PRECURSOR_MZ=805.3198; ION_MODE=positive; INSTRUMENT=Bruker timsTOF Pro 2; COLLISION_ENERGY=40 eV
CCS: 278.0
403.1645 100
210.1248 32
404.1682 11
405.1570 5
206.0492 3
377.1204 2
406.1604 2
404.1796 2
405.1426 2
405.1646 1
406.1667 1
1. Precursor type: [2M+H]+
2. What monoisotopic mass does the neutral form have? 402.1571
3. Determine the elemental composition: C19H23ClN6O2
4. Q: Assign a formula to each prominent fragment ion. 403.1645 C19H24ClN6O2+
5. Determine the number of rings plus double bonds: 11
6. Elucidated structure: c1cc(Cl)ccc1-c1nnc(CN2CCC(C3(C)NC(=O)NC3=O)CC2)n1C
